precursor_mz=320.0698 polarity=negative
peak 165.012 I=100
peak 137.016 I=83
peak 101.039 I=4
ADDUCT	[M-H]-
NEUTRAL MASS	321.0768
FORMULA	C16H16ClNO4
SMILES	CC1(C(=O)O)CCN(C(=O)c2oc3c(Cl)cccc3c2C)C1
INSTRUMENT	Bruker timsTOF Pro 2
COLLISION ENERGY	40 eV
CCS	245.1
